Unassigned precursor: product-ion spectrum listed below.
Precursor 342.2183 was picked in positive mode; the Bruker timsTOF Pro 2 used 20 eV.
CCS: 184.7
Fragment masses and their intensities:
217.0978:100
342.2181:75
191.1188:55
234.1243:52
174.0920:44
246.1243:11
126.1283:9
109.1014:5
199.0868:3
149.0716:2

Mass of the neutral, [M+H]+ basis: 342.2183 - 1.0073 = 341.2110 Da
Accurate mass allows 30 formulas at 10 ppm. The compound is C20H27N3O2 (+2.0 ppm, 9 rings plus double bonds).
Proposed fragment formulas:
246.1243 C13H16N3O2+, loss of C7H12
234.1243 C12H16N3O2+, loss of C8H12
217.0978 C12H13N2O2+, loss of C8H15N
191.1188 C11H15N2O+, loss of C9H13NO
174.0920 C11H12NO+, loss of C9H16N2O
Hence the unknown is O=C(NCCC1=CCCCC1)NCc1cccc(NC(=O)C2CC2)c1, corresponding to C20H27N3O2.
